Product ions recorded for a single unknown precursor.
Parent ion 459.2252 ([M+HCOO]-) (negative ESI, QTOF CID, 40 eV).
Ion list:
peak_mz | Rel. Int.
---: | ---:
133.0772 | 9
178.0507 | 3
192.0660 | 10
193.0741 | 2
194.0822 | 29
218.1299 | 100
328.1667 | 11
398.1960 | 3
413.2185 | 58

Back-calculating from [M+HCOO]-, 459.2252 - 44.9982 yields a neutral mass of 414.2270 Da.
Of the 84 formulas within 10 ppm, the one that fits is C22H30N4O4 (+0.7 ppm, RDBE 10).
Annotated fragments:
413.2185 C22H29N4O4-, loss of formic acid from the adduct (CH2O2)
328.1667 C18H22N3O3-, loss of C5H9NO3
218.1299 C12H16N3O-, loss of C11H15NO5
194.0822 C10H12NO3-, loss of C13H19N3O3
192.0660 C10H10NO3-, loss of C13H21N3O3
178.0507 C9H8NO3-, loss of C14H23N3O3
133.0772 C8H9N2-, loss of C15H22N2O6
Rough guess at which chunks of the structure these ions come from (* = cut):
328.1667 *c1cnn2c1CC(CNC(=O)c1cc(OC)c(OC)cc1C)CC2
218.1299 *CC1CCn2ncc(C(=O)NC(C)C)c2C1
194.0822 *NC(=O)c1cc(OC)c(OC)cc1C
192.0660 *NC(=O)c1cc(OC)c(OC)cc1C
Record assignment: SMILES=COc1cc(C)c(C(=O)NCC2CCn3ncc(C(=O)NC(C)C)c3C2)cc1OC; formula=C22H30N4O4
